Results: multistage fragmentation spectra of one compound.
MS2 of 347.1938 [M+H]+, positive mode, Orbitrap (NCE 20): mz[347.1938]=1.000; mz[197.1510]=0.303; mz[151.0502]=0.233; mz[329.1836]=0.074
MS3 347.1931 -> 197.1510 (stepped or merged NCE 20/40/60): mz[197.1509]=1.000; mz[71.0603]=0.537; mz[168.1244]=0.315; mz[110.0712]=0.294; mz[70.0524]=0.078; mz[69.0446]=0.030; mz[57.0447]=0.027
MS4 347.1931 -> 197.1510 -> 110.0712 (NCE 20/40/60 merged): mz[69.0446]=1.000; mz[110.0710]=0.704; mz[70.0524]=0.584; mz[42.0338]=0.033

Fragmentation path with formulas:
C15H23N8O2+ -(C7H6N2O2)-> C8H17N6+ -(C3H9N3)-> C5H8N3+
{"formula": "C15H22N8O2", "smiles": "Cc1cc(=O)n(CC(=O)NCc2nc(N(C)C)nc(N(C)C)n2)cn1"}
